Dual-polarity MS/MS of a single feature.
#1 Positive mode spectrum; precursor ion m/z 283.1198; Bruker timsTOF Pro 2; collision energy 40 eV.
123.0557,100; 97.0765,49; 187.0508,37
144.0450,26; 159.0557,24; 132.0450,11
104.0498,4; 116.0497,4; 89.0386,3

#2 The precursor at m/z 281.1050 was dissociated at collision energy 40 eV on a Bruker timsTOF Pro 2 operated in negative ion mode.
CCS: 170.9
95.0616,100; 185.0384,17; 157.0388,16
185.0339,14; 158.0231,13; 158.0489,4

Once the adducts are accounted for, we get 282.1125 from 283.1198 as [M+H]+; 282.1123 from 281.1050 as [M-H]-.
1. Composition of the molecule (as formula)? C15H14N4O2
2. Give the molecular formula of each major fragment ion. from the [M+H]+ precursor, 187.0508 C10H7N2O2+; 159.0557 C9H7N2O+; 144.0450 C9H6NO+; 123.0557 C6H7N2O+; 97.0765 C5H9N2+
3. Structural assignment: Cc1cc(C(=O)Nc2cccc(-c3ncco3)c2)n(C)n1
